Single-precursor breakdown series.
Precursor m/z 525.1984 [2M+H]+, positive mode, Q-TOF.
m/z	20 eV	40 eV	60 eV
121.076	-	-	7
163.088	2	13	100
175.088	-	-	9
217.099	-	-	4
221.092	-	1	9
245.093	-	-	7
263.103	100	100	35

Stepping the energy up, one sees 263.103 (C13H15N2O4+) lose its lead to 163.088 (C9H11N2O+).
What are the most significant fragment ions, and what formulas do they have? 263.103 C13H15N2O4+, 163.088 C9H11N2O+
Formula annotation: C13H14N2O4
Elucidated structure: c1cc(NC(C)=O)ccc1N1CC(C(=O)O)CC1=O
